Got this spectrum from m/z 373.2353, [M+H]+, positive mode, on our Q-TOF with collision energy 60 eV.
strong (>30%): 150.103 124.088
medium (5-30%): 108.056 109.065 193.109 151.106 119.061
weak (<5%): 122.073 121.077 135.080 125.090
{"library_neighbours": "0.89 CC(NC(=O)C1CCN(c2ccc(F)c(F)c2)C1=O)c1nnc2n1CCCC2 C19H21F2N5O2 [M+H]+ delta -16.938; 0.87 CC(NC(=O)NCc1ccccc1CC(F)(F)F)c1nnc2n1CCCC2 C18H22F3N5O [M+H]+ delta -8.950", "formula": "C19H28N6O2", "groups": "amide; pyrazole", "smiles": "CC(NC(=O)C1CCOC1c1ccnn1C(C)C)c1nnc2n1CCCC2"}
